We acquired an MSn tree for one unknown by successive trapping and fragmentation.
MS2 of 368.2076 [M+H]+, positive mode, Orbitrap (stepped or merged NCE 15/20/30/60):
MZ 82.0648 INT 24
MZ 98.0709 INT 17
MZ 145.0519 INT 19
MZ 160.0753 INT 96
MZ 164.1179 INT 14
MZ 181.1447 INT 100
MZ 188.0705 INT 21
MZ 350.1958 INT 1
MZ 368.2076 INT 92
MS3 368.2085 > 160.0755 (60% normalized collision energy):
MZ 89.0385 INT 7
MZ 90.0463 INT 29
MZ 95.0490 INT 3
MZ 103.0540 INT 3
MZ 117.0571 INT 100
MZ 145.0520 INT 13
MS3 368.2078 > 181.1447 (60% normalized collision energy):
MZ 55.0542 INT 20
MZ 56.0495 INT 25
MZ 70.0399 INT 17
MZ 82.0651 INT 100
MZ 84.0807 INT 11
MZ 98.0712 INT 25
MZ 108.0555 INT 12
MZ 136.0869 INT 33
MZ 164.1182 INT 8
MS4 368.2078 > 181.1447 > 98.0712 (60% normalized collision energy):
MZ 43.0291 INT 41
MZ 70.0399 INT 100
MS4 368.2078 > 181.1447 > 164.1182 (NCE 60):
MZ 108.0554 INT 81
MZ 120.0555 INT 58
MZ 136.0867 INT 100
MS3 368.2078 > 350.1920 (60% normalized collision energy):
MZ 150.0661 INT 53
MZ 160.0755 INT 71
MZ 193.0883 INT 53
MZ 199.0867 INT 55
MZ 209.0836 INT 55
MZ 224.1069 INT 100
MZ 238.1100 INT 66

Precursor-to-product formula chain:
C20H26N5O2+ -(C10H16N4O)-> C10H10NO+
C20H26N5O2+ -(C11H9NO2)-> C9H17N4+ -(C5H9N)-> C4H8N3+
C20H26N5O2+ -(C11H9NO2)-> C9H17N4+ -(H3N)-> C9H14N3+
Elemental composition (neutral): C20H25N5O2. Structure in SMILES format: N1(C(=O)Cc2c[nH]c3ccc(OC)cc23)CCC(c2nncn2CC)CC1.
